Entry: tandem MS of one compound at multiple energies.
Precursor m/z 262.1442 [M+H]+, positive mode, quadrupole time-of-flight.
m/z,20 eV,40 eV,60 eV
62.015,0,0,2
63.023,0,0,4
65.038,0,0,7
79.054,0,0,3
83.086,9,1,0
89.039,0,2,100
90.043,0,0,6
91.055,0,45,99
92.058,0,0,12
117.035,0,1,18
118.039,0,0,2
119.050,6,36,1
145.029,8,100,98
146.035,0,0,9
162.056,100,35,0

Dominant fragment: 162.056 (C9H8NO2+) at low energy, 89.039 (C7H5+) at high energy.
Write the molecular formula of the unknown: C15H19NO3
Q: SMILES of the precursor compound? c1ccc2occ(C(=O)NC(C)(CC)CCO)c2c1
Chemical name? N-(1-hydroxy-3-methylpentan-3-yl)-1-benzofuran-3-carboxamide
